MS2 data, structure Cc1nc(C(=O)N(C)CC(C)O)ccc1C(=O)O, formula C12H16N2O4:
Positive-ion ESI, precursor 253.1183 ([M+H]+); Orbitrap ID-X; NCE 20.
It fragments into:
MAJOR (over 30%): 72.080 235.109. MODERATE (5 to 30%): 154.050. MINOR (up to 5%): 182.045.
